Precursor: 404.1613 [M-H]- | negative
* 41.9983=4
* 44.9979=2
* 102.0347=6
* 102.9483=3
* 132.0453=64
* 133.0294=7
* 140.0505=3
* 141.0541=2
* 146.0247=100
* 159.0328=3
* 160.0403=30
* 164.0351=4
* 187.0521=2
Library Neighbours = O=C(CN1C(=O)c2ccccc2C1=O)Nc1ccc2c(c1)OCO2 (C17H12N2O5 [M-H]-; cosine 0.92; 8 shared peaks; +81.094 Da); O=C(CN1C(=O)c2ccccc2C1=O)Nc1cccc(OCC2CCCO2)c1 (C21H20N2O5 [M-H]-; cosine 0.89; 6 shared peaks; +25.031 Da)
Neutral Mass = 405.1689
Formula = C23H23N3O4
Fragments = 160.0403 C9H6NO2-, 146.0247 C8H4NO2-, 133.0294 C8H5O2-, 132.0453 C8H6NO-, 102.0347 C7H4N-
Smiles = N1(CC(=O)Nc2ccc3c(c2)CCC(=O)N3CC(C)C)C(=O)c2ccccc2C1=O
Instrument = Orbitrap ID-X
Collision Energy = NCE 60%
